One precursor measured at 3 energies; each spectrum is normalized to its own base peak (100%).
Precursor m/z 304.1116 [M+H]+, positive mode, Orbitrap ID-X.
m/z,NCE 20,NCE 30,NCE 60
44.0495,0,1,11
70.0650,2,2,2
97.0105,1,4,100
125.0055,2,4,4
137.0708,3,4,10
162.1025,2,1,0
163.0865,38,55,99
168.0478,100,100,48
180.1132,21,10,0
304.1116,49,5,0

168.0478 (C8H10NOS+) dominates at low energy and 97.0105 (C5H5S+) at high energy.
{"formula": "C15H17N3O2S", "smiles": "O=C(Cc1cccs1)NCCn1nc2c(cc1=O)CCC2"}
